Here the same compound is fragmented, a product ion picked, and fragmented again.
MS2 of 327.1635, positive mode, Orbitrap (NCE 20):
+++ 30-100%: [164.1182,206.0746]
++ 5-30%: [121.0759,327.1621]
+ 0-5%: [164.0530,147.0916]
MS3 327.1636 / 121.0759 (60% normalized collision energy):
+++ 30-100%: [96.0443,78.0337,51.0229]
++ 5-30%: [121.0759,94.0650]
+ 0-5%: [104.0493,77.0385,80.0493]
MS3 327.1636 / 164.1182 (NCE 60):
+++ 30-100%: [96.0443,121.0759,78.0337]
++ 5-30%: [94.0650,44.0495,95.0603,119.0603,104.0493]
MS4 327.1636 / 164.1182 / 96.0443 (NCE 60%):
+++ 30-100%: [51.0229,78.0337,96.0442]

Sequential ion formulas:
C18H23N4S+, minus C11H14N2S gives C7H9N2+
C18H23N4S+, minus C9H9NS gives C9H14N3+
Q: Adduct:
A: [M+H]+
Q: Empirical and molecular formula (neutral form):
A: C18H22N4S
Q: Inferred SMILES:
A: Cc1ccc(NC(=S)N2CCN(c3ccccn3)CC2)c(C)c1
Q: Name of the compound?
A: N-(2,4-dimethylphenyl)-4-pyridin-2-ylpiperazine-1-carbothioamide
